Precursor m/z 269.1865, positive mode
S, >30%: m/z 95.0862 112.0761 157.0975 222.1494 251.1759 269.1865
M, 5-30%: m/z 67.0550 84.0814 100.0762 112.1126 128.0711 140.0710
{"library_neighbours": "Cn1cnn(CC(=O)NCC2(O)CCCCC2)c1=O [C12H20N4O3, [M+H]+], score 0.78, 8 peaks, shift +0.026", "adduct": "[M+H]+", "formula": "C14H24N2O3", "fragments": "251.1759 C14H23N2O2+, 222.1494 C13H20NO2+, 157.0975 C7H13N2O2+, 112.0761 C6H10NO+, 95.0862 C7H11+", "neutral_losses": "H2O (water) to 251.1759", "smiles": "CC1(C(=O)NCC2(CO)CCCC2)CCC(=O)NC1", "instrument": "Bruker timsTOF Pro 2", "collision_energy": "20/40/60 eV combined", "ccs": "167.2"}
